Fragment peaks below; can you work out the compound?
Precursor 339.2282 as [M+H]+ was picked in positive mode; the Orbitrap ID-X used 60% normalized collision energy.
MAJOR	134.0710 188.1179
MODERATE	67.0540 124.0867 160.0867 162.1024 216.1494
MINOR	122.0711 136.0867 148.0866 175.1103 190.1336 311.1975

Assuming [M+H]+, subtracting the adduct gives 339.2282 - 1.0073 = 338.2209 Da for the neutral.
My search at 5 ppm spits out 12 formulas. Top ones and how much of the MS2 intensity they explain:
C19H26N6 -2.9 ppm, 100%
C21H29F3 -3.6 ppm, 4%
C12H31N6O3P +4.1 ppm, 7%
Unlike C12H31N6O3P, C19H26N6 can explain m/z 311.1975, namely as C17H23N6+.
C19H26N6 accounts for the largest share of fragment intensity and is selected (-2.9 ppm, RDBE 10).
Diagnostic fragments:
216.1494 C13H18N3+, loss of C6H9N3
190.1336 C11H16N3+, loss of C8H11N3
188.1179 C11H14N3+, loss of C8H13N3
162.1024 C9H12N3+, loss of C10H15N3
160.0867 C9H10N3+, loss of C10H17N3
134.0710 C7H8N3+, loss of C12H19N3
124.0867 C6H10N3+, loss of C13H17N3
67.0540 C5H7+, loss of C14H20N6
Assign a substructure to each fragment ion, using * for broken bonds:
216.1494 *C1CCCN(c2cc(C3CCC3)ncn2)C1
134.0710 *C(*)N(C)c1ncc(C)cn1
124.0867 *N(C)c1ncc(C)cn1
Structure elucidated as Cc1cnc(N(C)C2CCCN(c3cc(C4CCC4)ncn3)C2)nc1; its formula is C19H26N6.
